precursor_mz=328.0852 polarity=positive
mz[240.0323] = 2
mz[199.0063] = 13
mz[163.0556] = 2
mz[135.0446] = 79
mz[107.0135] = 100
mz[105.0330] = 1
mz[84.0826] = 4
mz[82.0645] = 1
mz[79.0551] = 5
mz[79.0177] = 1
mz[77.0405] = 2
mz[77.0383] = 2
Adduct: [M+H]+
Formula: C14H17NO6S
Diagnostic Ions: 77.0383 = phenyl
Groups: carboxylic acid; sulfonamide; benzene ring
Smiles: O=C(O)CN(C1CCC1)S(=O)(=O)c1cccc2c1OCCO2
Name: 2-(N-cyclobutyl-2,3-dihydro-1,4-benzodioxine-5-sulfonamido)acetic acid
Instrument: Bruker timsTOF Pro 2
Collision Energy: 40 eV
Ccs: 162.3
